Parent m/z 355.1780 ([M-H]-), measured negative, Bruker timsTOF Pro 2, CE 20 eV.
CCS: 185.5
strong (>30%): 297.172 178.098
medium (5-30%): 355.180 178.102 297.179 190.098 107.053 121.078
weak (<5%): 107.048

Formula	C19H24N4O3
Smiles	Cc1ccc(OCC(=O)NCC2CC(=O)N(C)C2c2cnn(C)c2)cc1
